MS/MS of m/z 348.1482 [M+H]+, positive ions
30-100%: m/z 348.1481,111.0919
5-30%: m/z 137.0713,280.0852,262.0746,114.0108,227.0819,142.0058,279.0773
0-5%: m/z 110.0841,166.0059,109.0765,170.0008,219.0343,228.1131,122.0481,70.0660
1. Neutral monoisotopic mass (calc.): 347.1401
2. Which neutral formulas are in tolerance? C18H22ClN3O2 (+2.5 ppm), C11H24F2N3O5P (-3.6 ppm), C8H26ClN9S2 (-9.2 ppm); 65 CHNOPSFCl formulas within 10 ppm
3. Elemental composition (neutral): C18H22ClN3O2
4. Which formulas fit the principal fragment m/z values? 280.0852 C13H15ClN3O2+; 262.0746 C13H13ClN3O+; 137.0713 C7H9N2O+; 114.0108 C5H5ClN+; 111.0919 C6H11N2+
5. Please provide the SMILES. Cc1nn(C)c(C)c1C(=O)Nc1cc(Cl)ccc1OC1CCCC1
6. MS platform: Bruker timsTOF Pro 2
7. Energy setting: stepped 20/40/60 eV
8. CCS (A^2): 189.2
